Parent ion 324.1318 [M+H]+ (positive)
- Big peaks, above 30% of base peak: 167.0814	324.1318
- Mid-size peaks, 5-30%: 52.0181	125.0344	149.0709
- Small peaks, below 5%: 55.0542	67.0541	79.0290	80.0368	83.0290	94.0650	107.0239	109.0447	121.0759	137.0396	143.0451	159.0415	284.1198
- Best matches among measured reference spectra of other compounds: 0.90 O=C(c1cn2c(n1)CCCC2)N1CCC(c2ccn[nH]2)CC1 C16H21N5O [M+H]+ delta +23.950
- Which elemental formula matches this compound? C16H16F3N3O
- Identify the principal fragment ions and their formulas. 149.0709 C8H9N2O+; 121.0759 C7H9N2+; 79.0290 C4H3N2+
- Structure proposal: O=C(NCc1ccccc1C(F)(F)F)c1cn2c(n1)CCCC2
- Best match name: N-{[2-(TRIFLUOROMETHYL)PHENYL]METHYL}-5H,6H,7H,8H-IMIDAZO[1,2-A]PYRIDINE-2-CARBOXAMIDE
- Instrument: Orbitrap ID-X, MSn scans merged into one pseudo-MS2
- CE: stepped or merged NCE 20/30/40/45/60
